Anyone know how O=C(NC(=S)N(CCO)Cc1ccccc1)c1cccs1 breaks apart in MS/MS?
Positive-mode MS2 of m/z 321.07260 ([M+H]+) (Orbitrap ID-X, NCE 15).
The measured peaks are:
m/z | Abundance | Ion
---: | ---: | ---:
194.06351 | 1000 | C10H12NOS+
91.05404 | 705 | C7H7+
321.07309 | 133 | C15H17N2O2S2+
197.03801 | 111 | 
110.98982 | 46 | C5H3OS+
213.01544 | 29 | C8H9N2OS2+
152.10696 | 27 | C9H14NO+
